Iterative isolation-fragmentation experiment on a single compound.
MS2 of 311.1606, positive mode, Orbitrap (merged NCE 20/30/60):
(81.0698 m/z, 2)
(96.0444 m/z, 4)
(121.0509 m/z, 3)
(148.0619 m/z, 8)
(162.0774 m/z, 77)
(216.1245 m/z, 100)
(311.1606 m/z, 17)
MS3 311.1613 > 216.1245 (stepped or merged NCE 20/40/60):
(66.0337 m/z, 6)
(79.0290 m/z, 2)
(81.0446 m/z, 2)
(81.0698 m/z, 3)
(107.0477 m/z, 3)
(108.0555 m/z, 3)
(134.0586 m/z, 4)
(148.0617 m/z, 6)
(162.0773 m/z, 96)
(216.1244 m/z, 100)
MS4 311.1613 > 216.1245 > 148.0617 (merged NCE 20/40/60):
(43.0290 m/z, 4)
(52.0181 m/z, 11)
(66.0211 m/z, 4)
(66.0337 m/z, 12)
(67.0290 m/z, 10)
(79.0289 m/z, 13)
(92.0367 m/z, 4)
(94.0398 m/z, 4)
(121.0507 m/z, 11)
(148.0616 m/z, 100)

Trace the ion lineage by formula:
C16H19N6O+ -(C5H5NO)-> C11H14N5+ -(C5H8)-> C6H6N5+
ADDUCT: [M+H]+
FORMULA: C16H18N6O
SMILES: c1cc(OCC2CCCN(c3ccc4nncn4n3)C2)ccn1
